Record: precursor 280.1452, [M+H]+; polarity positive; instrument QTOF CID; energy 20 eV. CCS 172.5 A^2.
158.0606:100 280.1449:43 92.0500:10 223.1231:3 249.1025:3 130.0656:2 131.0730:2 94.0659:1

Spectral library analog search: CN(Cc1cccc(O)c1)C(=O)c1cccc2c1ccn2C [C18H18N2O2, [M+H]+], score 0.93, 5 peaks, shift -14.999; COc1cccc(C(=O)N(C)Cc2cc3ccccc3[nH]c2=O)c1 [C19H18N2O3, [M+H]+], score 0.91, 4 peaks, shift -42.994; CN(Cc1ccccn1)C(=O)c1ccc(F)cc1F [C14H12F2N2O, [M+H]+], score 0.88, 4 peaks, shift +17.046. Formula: C17H17N3O. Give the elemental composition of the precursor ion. C17H18N3O+. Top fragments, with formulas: 249.1025 C16H13N2O+, 158.0606 C10H8NO+, 92.0500 C6H6N+. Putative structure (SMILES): CN(Cc1cccnc1)C(=O)c1cccc2c1ccn2C.
